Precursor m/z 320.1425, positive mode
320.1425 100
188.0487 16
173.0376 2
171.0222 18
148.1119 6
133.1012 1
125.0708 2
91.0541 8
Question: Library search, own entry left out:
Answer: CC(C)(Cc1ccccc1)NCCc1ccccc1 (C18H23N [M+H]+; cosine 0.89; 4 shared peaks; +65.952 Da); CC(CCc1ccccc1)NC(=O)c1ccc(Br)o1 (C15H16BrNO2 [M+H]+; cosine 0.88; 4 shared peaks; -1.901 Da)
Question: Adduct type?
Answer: [M+H]+
Question: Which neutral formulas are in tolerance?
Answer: C15H23ClFNO3 (+0.5 ppm), C16H21N3O2S (-0.7 ppm), C13H22FN3O3S (-4.3 ppm); 22 CHNOPSFCl formulas within 5 ppm
Question: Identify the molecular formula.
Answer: C16H21N3O2S
Question: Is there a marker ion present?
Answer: 91.0541 = benzyl/tropylium
Question: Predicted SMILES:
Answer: Cc1cc(S(=O)(=O)NC(C)CCc2ccccc2)cnc1N
Question: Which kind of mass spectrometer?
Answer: Orbitrap ID-X
Question: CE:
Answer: NCE 20
